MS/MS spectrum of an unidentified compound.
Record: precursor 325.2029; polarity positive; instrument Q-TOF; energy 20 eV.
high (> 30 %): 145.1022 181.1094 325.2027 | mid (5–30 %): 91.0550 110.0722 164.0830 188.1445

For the [M+H]+ case the neutral comes to 325.2029 - 1.0073 = 324.1956 Da.
Accurate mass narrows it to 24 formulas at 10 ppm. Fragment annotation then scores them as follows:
C16H25FN4O2 -1.6 ppm, 100%
C19H24N4O +1.9 ppm, 100%
C16H28N4OS -8.5 ppm, 100%
Tie-break: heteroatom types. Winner C19H24N4O (+1.9 ppm, RDBE 10); runner-up C16H25FN4O2 needs more element kinds.
With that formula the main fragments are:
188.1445 C13H18N+, loss of C6H7N3O
181.1094 C8H13N4O+, loss of C11H12
164.0830 C8H10N3O+, loss of C11H15N
145.1022 C11H13+, loss of C8H12N4O
91.0550 C7H7+, loss of C12H18N4O; benzyl/tropylium
Annotated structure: 1-(1-methyl-1H-pyrazol-4-yl)-3-[(2-phenylcyclopentyl)amino]pyrrolidin-2-one (C19H24N4O), c1(N2CCC(NC3CCCC3c3ccccc3)C2=O)cnn(C)c1
